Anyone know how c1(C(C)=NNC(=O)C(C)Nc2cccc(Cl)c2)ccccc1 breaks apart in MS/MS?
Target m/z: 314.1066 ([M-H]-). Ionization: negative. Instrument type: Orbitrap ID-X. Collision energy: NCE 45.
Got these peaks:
|Ion m/z|Abundance|assignment|
|---|---|---|
|133.0764|100|C8H9N2-|
|126.0108|43|C6H5ClN-|
|131.0607|17|C8H7N2-|
|169.0762|16|C11H9N2-|
|41.9980|15|CNO-|
|164.9976|5|C8H4ClNO-|
|314.1050|3|C17H17ClN3O-|
|105.0702|2|C8H9-|
